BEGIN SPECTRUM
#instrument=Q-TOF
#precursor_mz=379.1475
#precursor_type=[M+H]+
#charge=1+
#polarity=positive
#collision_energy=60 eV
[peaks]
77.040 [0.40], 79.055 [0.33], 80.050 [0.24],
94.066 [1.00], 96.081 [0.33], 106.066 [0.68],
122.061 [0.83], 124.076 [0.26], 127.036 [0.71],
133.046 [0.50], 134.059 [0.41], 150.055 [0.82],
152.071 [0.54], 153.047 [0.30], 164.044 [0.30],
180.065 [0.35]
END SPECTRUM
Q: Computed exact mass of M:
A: 378.1391
Q: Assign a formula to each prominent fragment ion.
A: 150.055 C8H8NO2+, 127.036 C7H5F2+, 122.061 C7H8NO+
Q: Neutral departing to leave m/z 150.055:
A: C11H13F2NO2
Q: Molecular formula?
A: C19H20F2N2O4
Q: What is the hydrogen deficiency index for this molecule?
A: 10
Q: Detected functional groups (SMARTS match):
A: amide; benzene ring; morpholine; aryl fluoride
Q: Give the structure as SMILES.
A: O=C(c1coc(C2CCOCC2)n1)N1CCOC(c2ccc(F)c(F)c2)C1
